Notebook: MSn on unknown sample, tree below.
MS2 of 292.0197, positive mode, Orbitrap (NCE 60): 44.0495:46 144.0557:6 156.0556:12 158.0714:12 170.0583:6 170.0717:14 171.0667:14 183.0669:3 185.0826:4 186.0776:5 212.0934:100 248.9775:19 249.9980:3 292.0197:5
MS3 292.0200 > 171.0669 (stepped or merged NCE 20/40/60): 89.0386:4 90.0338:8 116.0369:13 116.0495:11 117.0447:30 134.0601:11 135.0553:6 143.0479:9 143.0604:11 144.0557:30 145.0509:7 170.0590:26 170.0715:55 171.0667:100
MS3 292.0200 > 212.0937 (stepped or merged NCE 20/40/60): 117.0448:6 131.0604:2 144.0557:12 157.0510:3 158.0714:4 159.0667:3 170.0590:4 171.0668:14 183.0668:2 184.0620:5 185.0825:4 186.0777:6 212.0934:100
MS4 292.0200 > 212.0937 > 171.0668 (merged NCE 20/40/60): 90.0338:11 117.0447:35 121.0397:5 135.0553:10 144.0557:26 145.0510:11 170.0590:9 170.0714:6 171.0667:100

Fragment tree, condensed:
C11H11BrN5+ -(C2H4BrN)-> C9H7N4+
C11H11BrN5+ -(BrH)-> C11H10N5+ -(C2H3N)-> C9H7N4+
adduct: [M+H]+
formula: C11H10BrN5
smiles: Brc1c(NC2=NCCN2)ccc2nccnc12
name: brimonidine
